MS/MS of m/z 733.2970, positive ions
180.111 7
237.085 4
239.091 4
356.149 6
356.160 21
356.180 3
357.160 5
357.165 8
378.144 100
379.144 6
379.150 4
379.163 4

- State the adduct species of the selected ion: [2M+Na]+
- Composition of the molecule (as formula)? C19H21N3O4
- Degree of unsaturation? 11
- Deduced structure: Cc1ccc(N2CC(C(=O)N3CC(c4cc(CO)on4)C3)CC2=O)cc1
- Compound: 4-{3-[5-(hydroxymethyl)-1,2-oxazol-3-yl]azetidine-1-carbonyl}-1-(4-methylphenyl)pyrrolidin-2-one
- MS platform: Bruker timsTOF Pro 2
- CE: stepped 20/40/60 eV
- Collision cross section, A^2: 261.4
